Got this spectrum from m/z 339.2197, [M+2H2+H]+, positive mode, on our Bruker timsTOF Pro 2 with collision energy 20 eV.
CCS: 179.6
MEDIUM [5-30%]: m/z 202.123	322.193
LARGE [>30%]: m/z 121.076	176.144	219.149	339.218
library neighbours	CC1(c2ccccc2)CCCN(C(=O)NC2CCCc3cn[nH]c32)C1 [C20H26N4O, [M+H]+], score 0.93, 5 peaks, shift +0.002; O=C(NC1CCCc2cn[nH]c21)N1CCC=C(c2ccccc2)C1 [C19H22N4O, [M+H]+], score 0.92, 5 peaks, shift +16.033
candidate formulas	C19H27ClN2O (-0.2 ppm), C9H25ClF2N8O (+1.0 ppm), C17H26N4OS (-4.8 ppm); 32 CHNOPSFCl formulas within 10 ppm
formula	C17H26N4OS
fragments	322.193 C17H28N3OS+, 219.149 C13H19N2O+, 202.123 C13H16NO+, 121.076 C7H9N2+
groups	secondary amine; tertiary amine; pyrrolidine; thiazole
smiles	CCc1noc(C)c1CN(Cc1scnc1C)CC1CCNC1
